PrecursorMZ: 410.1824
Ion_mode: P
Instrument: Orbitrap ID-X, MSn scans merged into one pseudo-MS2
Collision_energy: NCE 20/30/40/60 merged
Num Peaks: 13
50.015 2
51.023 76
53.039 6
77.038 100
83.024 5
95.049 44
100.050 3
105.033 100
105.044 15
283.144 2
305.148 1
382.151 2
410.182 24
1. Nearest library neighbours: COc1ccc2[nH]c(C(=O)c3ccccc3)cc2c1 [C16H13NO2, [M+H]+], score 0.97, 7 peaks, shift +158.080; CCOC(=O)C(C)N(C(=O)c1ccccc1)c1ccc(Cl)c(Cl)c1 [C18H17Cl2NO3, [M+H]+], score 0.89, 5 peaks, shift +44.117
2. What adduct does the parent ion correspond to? [M+H]+
3. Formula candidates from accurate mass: C21H23N5O4 (+0.3 ppm), C22H19N9 (-3.0 ppm), C16H23F4N5O3 (+3.5 ppm), C19H28FN5S2 (-4.6 ppm); 54 CHNOPSFCl formulas within 5 ppm
4. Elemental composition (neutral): C21H23N5O4
5. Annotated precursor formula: C21H24N5O4+
6. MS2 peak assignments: 105.033 C7H5O+, 77.038 C6H5+
7. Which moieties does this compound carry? amide, aniline nitrogen, benzene ring
8. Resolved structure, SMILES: CCOc1cc(Nc2nc(=O)[nH]nc2C)c(OCC)cc1NC(=O)c1ccccc1
